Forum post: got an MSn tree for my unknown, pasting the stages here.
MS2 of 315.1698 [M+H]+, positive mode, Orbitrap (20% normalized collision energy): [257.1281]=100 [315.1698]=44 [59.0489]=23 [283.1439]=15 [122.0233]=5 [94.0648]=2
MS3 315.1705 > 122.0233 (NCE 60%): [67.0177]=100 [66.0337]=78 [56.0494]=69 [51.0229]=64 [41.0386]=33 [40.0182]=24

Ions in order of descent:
C18H23N2O3+ -(C12H19NO)-> C6H4NO2+
formula	C18H22N2O3
smiles	COCCOc1cc(C(=O)NCCCc2ccccc2)ccn1
